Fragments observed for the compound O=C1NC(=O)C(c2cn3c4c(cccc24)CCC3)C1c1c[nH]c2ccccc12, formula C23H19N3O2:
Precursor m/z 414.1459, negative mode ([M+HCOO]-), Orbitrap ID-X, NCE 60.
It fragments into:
pk 41.998 100
pk 44.998 18
pk 116.050 39
pk 155.037 18
pk 269.107 12
pk 297.138 42
pk 325.134 9
pk 326.072 10
pk 368.138 9
